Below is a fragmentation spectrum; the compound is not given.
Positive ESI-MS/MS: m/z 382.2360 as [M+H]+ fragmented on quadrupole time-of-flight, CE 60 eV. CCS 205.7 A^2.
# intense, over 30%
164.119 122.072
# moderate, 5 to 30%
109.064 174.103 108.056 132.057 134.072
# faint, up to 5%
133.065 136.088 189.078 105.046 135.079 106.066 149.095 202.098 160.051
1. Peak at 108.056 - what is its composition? C5H6N3+
2. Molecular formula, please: C20H27N7O
3. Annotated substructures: amide; pyridine; pyrazole
4. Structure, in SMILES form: Cc1cc(C(=O)NCCc2nnc3n2CCCCC3)c2cnn(C(C)C)c2n1
